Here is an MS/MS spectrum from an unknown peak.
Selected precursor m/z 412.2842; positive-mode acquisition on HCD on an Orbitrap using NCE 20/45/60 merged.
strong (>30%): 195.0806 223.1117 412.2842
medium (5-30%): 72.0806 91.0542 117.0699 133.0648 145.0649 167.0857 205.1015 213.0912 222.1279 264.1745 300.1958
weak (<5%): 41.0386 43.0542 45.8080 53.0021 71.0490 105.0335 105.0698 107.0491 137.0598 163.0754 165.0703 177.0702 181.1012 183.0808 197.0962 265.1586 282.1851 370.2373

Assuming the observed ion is [M+H]+, M is 412.2842 - 1.0073 = 411.2769 Da.
Accurate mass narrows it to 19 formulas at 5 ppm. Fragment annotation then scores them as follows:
C26H37NO3 -1.0 ppm, 97%
C21H38ClN5O +1.1 ppm, 28%
C17H39FN5O3P -1.3 ppm, 46%
C19H37N7OS -2.7 ppm, 28%
Assigned: C26H37NO3; ppm error -1.0; rings + double bonds 9.
Main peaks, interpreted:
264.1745 C19H22N+, loss of C7H16O3
223.1117 C16H15O+, loss of C10H23NO2
213.0912 C14H13O2+, loss of C12H25NO
195.0806 C14H11O+, loss of C12H27NO2
91.0542 C7H7+, loss of C19H31NO3; benzyl/tropylium
These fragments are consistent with Fesoterodine, C26H37NO3 (CC(C)C(=O)Oc1ccc(CO)cc1C(CCN(C(C)C)C(C)C)c1ccccc1).
What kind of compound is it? Benzenoids > Benzene and substituted derivatives > Diphenylmethanes
